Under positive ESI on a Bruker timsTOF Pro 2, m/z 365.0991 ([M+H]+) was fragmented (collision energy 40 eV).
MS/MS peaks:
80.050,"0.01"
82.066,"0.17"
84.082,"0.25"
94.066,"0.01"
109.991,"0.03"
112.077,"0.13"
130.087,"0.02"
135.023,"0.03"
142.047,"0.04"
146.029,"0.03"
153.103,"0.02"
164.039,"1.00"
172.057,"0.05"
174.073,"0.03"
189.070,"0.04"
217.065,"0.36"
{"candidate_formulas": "C25H16OS (-1.0 ppm), C13H16F3N4O3P (+1.7 ppm), C14H24ClF3OS2 (+2.5 ppm), C14H18F2N2O5S (+3.8 ppm), C11H14F2N6O6 (-6.8 ppm); 136 CHNOPSFCl formulas within 10 ppm", "formula": "C14H18F2N2O5S", "smiles": "O=C(O)C1CCN(S(=O)(=O)NCCOc2ccc(F)cc2F)CC1"}
